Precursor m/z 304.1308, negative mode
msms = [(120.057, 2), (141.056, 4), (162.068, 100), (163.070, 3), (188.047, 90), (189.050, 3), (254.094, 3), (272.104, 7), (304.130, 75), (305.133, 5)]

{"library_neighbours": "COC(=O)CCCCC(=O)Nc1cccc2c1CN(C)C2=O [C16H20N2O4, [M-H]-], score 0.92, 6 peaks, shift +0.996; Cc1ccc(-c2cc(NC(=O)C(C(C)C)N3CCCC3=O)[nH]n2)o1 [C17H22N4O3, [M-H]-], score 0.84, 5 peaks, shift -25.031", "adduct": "[M-H]-", "candidate_formulas": "C15H25ClFNS (+0.2 ppm), C15H19N3O4 (+1.7 ppm), C12H23ClF3NO2 (+3.7 ppm), C16H20FN3S (+6.2 ppm), C15H20ClN5 (-8.7 ppm); 26 CHNOPSFCl formulas within 10 ppm", "formula": "C15H19N3O4", "neutral_losses": "CH4O (methanol) to 272.104", "name": "methyl 5-{[3-(5-methylfuran-2-yl)-1H-pyrazol-5-yl]carbamoyl}pentanoate", "smiles": "COC(=O)CCCCC(=O)Nc1cc(-c2ccc(C)o2)n[nH]1", "instrument": "Bruker timsTOF Pro 2", "collision_energy": "20 eV", "ccs": "182.2"}
